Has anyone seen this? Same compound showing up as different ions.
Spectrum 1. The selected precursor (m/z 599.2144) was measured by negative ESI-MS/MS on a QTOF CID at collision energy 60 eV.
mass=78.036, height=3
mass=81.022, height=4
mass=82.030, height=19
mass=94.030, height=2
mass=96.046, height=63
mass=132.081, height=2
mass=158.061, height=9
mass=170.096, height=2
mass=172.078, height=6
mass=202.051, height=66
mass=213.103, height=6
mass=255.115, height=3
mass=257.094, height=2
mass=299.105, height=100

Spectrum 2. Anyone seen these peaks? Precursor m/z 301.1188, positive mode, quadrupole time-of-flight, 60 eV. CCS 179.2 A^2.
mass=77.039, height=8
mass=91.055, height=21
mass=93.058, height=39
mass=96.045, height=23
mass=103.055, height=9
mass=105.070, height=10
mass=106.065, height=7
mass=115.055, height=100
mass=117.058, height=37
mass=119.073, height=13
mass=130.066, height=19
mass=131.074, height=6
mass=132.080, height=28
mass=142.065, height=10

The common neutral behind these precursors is 300.1108 from 599.2144 as [2M-H]-, 300.1115 from 301.1188 as [M+H]+.
1. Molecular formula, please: C16H16N2O4
2. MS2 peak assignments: from the [2M-H]- precursor, 299.105 C16H15N2O4-, 202.051 C11H8NO3-, 158.061 C10H8NO-, 96.046 C5H6NO-, 82.030 C4H4NO-
3. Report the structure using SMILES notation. Cc1cc(CC(=O)Nc2ccc(C3CC3C(=O)O)cc2)no1
4. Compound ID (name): rac-(1R,2R)-2-{4-[2-(5-methyl-1,2-oxazol-3-yl)acetamido]phenyl}cyclopropane-1-carboxylic acid
